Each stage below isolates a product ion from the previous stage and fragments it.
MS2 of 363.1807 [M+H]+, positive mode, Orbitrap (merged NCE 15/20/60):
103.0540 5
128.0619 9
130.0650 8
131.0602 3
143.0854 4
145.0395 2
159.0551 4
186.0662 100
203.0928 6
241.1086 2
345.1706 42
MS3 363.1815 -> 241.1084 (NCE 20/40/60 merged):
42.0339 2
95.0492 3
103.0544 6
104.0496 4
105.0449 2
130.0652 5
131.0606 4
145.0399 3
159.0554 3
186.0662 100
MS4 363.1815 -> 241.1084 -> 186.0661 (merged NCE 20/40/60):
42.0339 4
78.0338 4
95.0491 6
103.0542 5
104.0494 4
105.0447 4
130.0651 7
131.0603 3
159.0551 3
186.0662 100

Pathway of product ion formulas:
C21H23N4O2+ -(C8H10O)-> C13H13N4O+ -(C3H5N)-> C10H8N3O+
Predicted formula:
C21H22N4O2
Top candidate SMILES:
Cn1cc(C(=O)NCC2(C(O)c3ccccc3)CC2)c(-c2cccnc2)n1
